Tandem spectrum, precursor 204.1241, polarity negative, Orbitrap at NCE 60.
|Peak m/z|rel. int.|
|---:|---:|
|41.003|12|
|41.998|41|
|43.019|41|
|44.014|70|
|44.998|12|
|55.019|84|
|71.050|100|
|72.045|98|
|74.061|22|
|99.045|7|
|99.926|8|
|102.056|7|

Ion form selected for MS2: [M-H]-
Elemental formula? C9H19NO4
Moieties: amide; alcohol
Elucidated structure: CC(C)(CO)C(O)C(=O)NCCCO
